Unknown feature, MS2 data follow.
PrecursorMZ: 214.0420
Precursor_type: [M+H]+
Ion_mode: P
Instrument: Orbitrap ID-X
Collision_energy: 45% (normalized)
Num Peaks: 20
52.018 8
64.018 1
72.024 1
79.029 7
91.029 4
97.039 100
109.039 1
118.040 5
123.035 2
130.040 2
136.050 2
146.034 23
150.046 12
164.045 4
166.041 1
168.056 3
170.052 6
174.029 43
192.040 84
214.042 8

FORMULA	C8H5F2N3O2
SMILES	O=C(O)c1c(C(F)F)nc2cnccn12
